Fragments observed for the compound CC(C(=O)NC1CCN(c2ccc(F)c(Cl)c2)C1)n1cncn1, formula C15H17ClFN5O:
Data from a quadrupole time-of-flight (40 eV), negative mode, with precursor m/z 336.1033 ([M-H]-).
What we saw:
{68.026, 100} {144.002, 42} {158.017, 15} {336.104, 13} {112.051, 11} {267.071, 7} {211.044, 6} {96.056, 6} {194.017, 6} {94.040, 4} {170.016, 4} {169.980, 3} {239.040, 2} {122.039, 2} {282.082, 2}
CCS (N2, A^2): 181.0
